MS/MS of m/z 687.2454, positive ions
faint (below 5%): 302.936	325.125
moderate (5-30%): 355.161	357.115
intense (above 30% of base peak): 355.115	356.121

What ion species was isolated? [2M+Na]+. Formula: C19H16N4O2. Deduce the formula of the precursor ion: C38H32N8NaO4+. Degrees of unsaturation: 14. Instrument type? Bruker timsTOF Pro 2. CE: stepped 20/40/60 eV. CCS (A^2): 229.1.
